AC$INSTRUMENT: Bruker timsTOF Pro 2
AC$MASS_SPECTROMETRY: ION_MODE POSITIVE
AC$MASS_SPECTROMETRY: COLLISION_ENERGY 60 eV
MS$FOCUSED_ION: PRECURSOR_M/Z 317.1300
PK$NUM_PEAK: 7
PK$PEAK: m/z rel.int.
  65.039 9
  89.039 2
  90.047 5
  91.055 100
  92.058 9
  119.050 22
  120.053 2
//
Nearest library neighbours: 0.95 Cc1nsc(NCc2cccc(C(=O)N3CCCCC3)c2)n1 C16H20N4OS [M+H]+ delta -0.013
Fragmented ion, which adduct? [M+H]+
Candidate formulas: C17H17FN2O3 (+1.3 ppm), C14H22Cl2N4 (+1.8 ppm), C12H20N4O4S (+7.0 ppm); 52 CHNOPSFCl formulas within 10 ppm
Formula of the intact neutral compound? C17H17FN2O3
Composition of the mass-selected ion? C17H18FN2O3+
Structurally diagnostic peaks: 91.055 = benzyl/tropylium
Degree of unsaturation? 10
Deduced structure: CN(C)C(=O)c1cccc(COc2cccc(F)c2C(N)=O)c1
